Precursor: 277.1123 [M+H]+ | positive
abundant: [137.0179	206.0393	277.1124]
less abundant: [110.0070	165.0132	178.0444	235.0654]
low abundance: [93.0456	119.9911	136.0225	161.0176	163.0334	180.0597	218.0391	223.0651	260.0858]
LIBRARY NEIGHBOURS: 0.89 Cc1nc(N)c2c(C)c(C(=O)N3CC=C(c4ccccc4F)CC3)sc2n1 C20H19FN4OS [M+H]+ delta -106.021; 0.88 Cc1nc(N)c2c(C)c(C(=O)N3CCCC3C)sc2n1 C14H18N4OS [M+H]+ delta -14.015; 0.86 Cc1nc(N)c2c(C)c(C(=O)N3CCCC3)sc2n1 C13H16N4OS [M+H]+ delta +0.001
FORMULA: C13H16N4OS
FRAGMENTS: 235.0654 C10H11N4OS+; 218.0391 C10H8N3OS+; 206.0393 C9H8N3OS+; 178.0444 C8H8N3S+; 163.0334 C8H7N2S+
GROUPS: amide; thiophene; pyrimidine
NAME: 2,5-dimethyl-6-(2-methylazetidine-1-carbonyl)thieno[2,3-d]pyrimidin-4-amine
SMILES: Cc1nc(N)c2c(C)c(C(=O)N3CCC3C)sc2n1
INSTRUMENT: Bruker timsTOF Pro 2
COLLISION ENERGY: 20/40/60 eV combined
CCS: 165.8
